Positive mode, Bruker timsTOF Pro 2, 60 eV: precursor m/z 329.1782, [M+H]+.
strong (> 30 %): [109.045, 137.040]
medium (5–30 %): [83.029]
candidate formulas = C8H22F2N10S (-2.6 ppm), C18H21FN4O (+3.0 ppm), C10H25FN6O3S (+5.0 ppm), C13H21F5N4 (+7.0 ppm), C17H29ClN2S (-9.4 ppm); 38 CHNOPSFCl formulas within 10 ppm
formula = C18H21FN4O
fragments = 137.040 C8H6FO+, 109.045 C7H6F+
groups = amide; benzene ring; piperidine; aryl fluoride
smiles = Cc1cc(C(=O)N2CCCC(c3nncn3C3CC3)C2)ccc1F
